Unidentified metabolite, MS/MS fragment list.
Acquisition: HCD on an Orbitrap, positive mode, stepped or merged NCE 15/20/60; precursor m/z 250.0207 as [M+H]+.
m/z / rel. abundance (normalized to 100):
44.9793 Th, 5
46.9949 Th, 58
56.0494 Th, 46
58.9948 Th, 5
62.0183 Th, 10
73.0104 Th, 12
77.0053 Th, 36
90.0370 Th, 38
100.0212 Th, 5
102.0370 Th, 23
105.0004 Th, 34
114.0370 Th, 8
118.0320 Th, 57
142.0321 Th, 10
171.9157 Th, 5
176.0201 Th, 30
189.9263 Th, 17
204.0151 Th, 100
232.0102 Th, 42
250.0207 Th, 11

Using [M+H]+, the arithmetic 250.0207 - 1.0073 gives 249.0134 Da for M.
Of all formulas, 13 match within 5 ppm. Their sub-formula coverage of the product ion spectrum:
C7H9FN3O2PS -1.2 ppm, 90%
C8H11NO4S2 +1.9 ppm, 99%
C5H12FNO5S2 -2.7 ppm, 92%
Second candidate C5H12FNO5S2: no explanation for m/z 142.0321. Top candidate C8H11NO4S2: C6H8NOS+.
We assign C8H11NO4S2, which fits the MS/MS peaks best (+1.9 ppm; RDBE = 4).
Product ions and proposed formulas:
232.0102 C8H10NO3S2+, loss of water (H2O)
204.0151 C7H10NO2S2+, loss of formic acid (or H2O + CO) (CH2O2)
118.0320 C4H8NOS+, loss of C4H4O3S
56.0494 C3H6N+, loss of C5H6O4S2
46.9949 CH3S+, loss of C7H9NO4S
The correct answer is Erdosteine, C8H11NO4S2, SMILES O=C(O)CSCC(=O)NC1CCSC1=O.
What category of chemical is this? Amino acids, peptides, and analogues
